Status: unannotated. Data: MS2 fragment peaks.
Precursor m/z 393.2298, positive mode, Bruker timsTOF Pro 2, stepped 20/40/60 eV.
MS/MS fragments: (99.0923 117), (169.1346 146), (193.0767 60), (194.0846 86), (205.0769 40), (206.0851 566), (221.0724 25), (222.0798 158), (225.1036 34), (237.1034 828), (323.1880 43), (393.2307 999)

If [M+H]+ is correct, the neutral compound is 393.2298 - 1.0073 = 392.2225 Da.
Candidates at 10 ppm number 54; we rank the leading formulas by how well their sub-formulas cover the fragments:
C23H28N4O2 +3.3 ppm, 100%
C13H26F2N10O2 +4.3 ppm, 61%
C15H29F5N4O2 +3.7 ppm, 59%
C14H30FN8O2P +3.0 ppm, 57%
C18H29ClN8 +5.5 ppm, 57%
C23H28N4O2 explains the most fragment signal, so it is taken as the formula (+3.3 ppm, 12 rings plus double bonds).
Here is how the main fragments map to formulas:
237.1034 C15H13N2O+, loss of C8H16N2O
222.0798 C14H10N2O+, loss of C9H19N2O
206.0851 C14H10N2+, loss of C9H19N2O2
194.0846 C13H10N2+, loss of C10H19N2O2
193.0767 C13H9N2+, loss of C10H20N2O2
169.1346 C9H17N2O+, loss of C14H12N2O
99.0923 C5H11N2+, loss of C18H18N2O2
Structural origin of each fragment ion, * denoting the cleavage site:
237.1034 *Cc1nc2ccccc2n1-c1ccc(OC)cc1
222.0798 *c1nc2ccccc2n1-c1ccc(OC)cc1
206.0851 *Cc1nc2ccccc2n1-c1ccc(*)cc1
194.0846 *c1ccc(-n2c(*)nc3ccccc32)cc1
Spectrum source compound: COc1ccc(-n2c(CN3CCN(C(=O)C(C)C)CC3)nc3ccccc32)cc1, C23H28N4O2.
